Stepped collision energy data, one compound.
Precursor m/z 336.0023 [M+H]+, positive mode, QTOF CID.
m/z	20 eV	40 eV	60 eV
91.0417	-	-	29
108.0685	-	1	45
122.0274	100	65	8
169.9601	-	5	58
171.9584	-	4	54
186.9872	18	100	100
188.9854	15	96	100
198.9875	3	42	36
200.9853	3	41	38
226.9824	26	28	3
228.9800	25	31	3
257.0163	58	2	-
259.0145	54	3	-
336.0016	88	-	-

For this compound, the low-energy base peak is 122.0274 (C3H8NO2S+) and the high-energy base peak is 186.9872 (C6H8BrN2+).
1. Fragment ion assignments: 257.0163 C9H12BrN3O+; 226.9824 C8H8BrN2O+; 198.9875 C7H8BrN2+; 186.9872 C6H8BrN2+; 169.9601 C6H5BrN+; 122.0274 C3H8NO2S+; 108.0685 C6H8N2+; 91.0417 C6H5N+
2. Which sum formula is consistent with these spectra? C10H14BrN3O3S
3. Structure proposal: Cc1ccnc(NC(=O)CN(C)S(C)(=O)=O)c1Br
4. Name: N-(3-bromo-4-methylpyridin-2-yl)-2-(N-methylmethanesulfonamido)acetamide
